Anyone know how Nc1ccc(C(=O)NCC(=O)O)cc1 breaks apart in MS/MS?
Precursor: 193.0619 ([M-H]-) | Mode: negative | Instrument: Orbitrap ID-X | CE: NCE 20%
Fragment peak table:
+++ (over 30%): 92.0502	149.0716	193.0613. + (up to 5%): 100.0041	147.0562.
